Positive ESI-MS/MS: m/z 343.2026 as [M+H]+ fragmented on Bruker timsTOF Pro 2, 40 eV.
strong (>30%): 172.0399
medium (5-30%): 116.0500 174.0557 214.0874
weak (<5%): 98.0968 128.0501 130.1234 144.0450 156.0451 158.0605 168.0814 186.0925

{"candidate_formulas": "C13H26N8OS (+0.9 ppm), C20H26N2O3 (+2.9 ppm), C15H24F2N6O (-7.7 ppm), C10H30N8OS2 (-9.0 ppm); 39 CHNOPSFCl formulas within 10 ppm", "formula": "C20H26N2O3", "fragments": "214.0874 C13H12NO2+; 174.0557 C10H8NO2+; 172.0399 C10H6NO2+", "smiles": "CCCOc1nc2ccccc2cc1C(=O)N1CCCC(COC)C1"}
